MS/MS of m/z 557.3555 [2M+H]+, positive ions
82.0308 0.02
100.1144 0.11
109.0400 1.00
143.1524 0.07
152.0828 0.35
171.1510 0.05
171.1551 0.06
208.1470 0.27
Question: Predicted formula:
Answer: C14H22N4O2
Question: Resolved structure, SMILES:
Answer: Cc1[nH]ncc1C(=O)N1CCN(CC(C)C)C(=O)C1C
Question: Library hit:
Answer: 3-methyl-4-(5-methyl-1H-pyrazole-4-carbonyl)-1-(2-methylpropyl)piperazin-2-one
Question: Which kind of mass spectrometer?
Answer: Bruker timsTOF Pro 2
Question: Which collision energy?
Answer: 60 eV
Question: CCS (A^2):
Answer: 231.3
